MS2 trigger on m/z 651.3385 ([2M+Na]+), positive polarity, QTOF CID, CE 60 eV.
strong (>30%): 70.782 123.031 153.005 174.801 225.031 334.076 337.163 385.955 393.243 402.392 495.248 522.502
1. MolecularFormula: C17H22N4O2
2. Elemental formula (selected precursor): C34H44N8NaO4+
3. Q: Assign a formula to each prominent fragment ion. 123.031 C4H3N4O+
4. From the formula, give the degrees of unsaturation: 9
5. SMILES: COc1ccccc1CCC(=O)N1CCCCC1c1nc[nH]n1
